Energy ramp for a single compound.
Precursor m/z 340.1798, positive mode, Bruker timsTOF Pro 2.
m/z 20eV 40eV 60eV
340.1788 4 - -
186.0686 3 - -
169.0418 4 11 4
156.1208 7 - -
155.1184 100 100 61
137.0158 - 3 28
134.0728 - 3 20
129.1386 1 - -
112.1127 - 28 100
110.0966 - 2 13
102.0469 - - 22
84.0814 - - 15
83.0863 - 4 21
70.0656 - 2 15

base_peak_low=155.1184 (C8H15N2O+); base_peak_high=112.1127 (C7H14N+)
1. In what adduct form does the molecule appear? [M+H]+
2. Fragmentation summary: 169.0418 C9H10ClO+, 155.1184 C8H15N2O+, 137.0158 C8H6Cl+, 112.1127 C7H14N+, 110.0966 C7H12N+, 102.0469 C8H6+, 84.0814 C5H10N+, 83.0863 C6H11+
3. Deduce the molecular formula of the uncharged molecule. C17H26ClN3O2
4. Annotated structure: COCC(NC(=O)NCC1(C)CCNCC1)c1ccc(Cl)cc1
